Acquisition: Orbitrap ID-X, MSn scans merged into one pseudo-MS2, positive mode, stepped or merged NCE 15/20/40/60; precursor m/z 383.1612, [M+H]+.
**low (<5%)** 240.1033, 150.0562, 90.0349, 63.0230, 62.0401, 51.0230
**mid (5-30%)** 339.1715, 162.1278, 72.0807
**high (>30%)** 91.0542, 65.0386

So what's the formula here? C18H23FN2O6. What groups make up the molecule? carboxylic acid; amide; ketone; carbamate; benzene ring. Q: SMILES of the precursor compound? O=C(CF)C(CC(=O)O)NC(=O)C(NC(=O)OCc1ccccc1)C(C)C.
